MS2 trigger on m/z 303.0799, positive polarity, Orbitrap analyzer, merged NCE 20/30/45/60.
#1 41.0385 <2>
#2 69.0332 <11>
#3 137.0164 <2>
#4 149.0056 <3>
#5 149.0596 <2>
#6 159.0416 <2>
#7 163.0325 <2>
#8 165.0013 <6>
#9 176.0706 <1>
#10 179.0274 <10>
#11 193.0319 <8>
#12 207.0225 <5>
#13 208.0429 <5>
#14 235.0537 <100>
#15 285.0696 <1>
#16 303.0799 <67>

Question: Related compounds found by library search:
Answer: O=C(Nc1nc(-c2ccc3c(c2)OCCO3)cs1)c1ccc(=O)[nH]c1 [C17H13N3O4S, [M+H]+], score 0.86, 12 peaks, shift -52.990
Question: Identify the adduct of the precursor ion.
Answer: [M+H]+
Question: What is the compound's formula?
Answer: C15H14N2O3S
Question: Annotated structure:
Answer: O=C(Nc1nc(-c2ccc3c(c2)OCCO3)cs1)C1CC1
